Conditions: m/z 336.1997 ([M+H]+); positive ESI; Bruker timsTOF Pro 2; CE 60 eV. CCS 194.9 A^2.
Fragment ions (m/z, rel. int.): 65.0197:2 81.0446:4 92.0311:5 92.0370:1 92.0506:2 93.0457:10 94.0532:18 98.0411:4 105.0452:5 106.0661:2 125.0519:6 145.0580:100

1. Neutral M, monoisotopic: 335.1922
2. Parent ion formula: C17H24F2N5+
3. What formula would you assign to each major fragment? 145.0580 C6H7F2N2+; 125.0519 C6H6FN2+; 93.0457 C5H5N2+
4. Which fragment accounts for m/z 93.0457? C5H5N2+
5. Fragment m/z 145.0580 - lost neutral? C11H17N3
6. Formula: C17H23F2N5
7. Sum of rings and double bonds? 8
8. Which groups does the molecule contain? tertiary amine, aniline nitrogen, pyridine, pyrrolidine, pyrazole
9. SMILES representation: Cc1cccc(NCC2CCN(Cc3cnn(CC(F)F)c3)C2)n1
10. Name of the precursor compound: N-[(1-{[1-(2,2-difluoroethyl)-1H-pyrazol-4-yl]methyl}pyrrolidin-3-yl)methyl]-6-methylpyridin-2-amine
